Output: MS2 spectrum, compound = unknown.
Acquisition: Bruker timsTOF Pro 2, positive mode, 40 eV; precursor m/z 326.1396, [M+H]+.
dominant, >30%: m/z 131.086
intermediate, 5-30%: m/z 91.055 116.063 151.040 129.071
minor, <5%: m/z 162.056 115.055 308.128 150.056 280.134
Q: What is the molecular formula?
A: C19H19NO4
Q: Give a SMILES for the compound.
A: c1(C2(C(=O)Nc3ccc(C(=O)O)c(OC)c3)CC2)cccc(C)c1
